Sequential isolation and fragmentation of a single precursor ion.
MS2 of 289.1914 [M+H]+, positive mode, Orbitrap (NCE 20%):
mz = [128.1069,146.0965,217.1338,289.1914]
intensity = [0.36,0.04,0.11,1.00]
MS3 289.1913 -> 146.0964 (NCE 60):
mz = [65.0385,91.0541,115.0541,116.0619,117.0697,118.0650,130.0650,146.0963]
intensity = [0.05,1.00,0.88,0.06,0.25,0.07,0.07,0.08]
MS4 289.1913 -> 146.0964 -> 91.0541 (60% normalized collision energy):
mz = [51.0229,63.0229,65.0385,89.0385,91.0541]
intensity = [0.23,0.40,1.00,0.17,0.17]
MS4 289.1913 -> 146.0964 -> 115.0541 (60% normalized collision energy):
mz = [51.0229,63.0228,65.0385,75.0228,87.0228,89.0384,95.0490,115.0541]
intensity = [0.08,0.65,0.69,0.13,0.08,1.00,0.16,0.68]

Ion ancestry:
C17H25N2O2+ -(C7H13NO2)-> C10H12N+ -(C3H5N)-> C7H7+
C17H25N2O2+ -(C7H13NO2)-> C10H12N+ -(CH5N)-> C9H7+
formula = C17H24N2O2
smiles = C(=O)(CN1CCOCC1(C)C)Nc1ccc2c(c1)CCC2
